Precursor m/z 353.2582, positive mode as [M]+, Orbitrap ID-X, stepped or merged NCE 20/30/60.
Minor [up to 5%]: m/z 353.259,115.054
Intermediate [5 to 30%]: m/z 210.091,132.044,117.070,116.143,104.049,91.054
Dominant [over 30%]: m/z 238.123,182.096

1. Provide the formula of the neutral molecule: C23H33N2O+
2. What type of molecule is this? Diphenylmethanes
3. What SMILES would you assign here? CC(C)[N+](C)(CCC(C(N)=O)(c1ccccc1)c1ccccc1)C(C)C
4. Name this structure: isopropamide
